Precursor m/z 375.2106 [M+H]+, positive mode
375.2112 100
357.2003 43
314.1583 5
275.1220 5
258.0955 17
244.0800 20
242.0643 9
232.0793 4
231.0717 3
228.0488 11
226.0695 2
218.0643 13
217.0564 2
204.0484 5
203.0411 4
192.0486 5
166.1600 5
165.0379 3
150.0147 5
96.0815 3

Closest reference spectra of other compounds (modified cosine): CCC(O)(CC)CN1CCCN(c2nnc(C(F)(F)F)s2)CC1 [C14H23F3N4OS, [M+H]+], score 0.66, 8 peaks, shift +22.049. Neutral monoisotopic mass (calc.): 374.2028. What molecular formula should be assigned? C21H30N2O2S. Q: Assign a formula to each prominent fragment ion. 357.2003 C21H29N2OS+, 258.0955 C15H16NOS+, 244.0800 C14H14NOS+. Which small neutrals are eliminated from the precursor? H2O (water) to 357.2003. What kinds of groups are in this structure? alcohol, methoxy, tertiary amine, benzene ring, piperidine, thiazole. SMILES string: CCC(O)(CC)CN1CCC(c2nc(-c3ccccc3OC)cs2)CC1. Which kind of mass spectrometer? Bruker timsTOF Pro 2. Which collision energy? 20/40/60 eV combined. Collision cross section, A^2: 183.3.
